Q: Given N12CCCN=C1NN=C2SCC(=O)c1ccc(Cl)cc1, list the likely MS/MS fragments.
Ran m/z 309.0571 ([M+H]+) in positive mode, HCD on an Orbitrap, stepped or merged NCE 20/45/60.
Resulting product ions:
small, below 5%	56.0493 97.0632 98.0139 123.0664 125.0820 138.9944 141.0229
medium, 5-30%	71.9900 96.0554 97.0105 100.0213 125.0152 127.0322 155.0385
large, above 30% of base peak	156.0463 309.0573
